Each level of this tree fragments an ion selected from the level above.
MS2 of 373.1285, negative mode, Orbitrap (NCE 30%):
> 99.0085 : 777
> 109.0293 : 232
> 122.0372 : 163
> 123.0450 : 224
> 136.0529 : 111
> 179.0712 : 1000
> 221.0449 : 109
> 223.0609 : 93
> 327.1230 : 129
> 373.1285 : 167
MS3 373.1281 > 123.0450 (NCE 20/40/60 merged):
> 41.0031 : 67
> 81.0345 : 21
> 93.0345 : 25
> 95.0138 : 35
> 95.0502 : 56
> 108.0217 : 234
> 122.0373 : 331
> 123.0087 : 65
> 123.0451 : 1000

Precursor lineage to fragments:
C20H21O7- -(C13H14O5)-> C7H7O2-
Which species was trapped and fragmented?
[M-H]-
MolecularFormula:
C20H22O7
State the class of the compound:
Lignans, neolignans and related compounds > Furanoid lignans > Tetrahydrofuran lignans
Which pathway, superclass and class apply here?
Shikimates and Phenylpropanoids; Lignans
2D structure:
COc1cc(CC2COC(=O)C2(O)Cc2ccc(O)c(OC)c2)ccc1O
Producer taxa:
Wikstroemia indica, Trachelospermum axillare, among others
